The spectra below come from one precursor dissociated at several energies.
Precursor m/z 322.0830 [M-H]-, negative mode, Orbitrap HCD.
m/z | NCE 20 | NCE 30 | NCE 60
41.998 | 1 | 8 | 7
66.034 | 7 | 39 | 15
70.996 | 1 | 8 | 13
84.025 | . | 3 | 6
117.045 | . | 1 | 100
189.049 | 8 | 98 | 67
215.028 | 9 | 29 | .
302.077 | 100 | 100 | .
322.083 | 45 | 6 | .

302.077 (C15H13FN3OS-) is most intense at low collision energy but is overtaken by 117.045 (C7H5N2-) at high collision energy.
{"formula": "C15H15F2N3OS", "smiles": "FC1(F)CCN(C(=O)Nc2ccc(-c3nc(C)cs3)cc2)C1", "name": "3,3-difluoro-N-[4-(4-methyl-1,3-thiazol-2-yl)phenyl]pyrrolidine-1-carboxamide"}
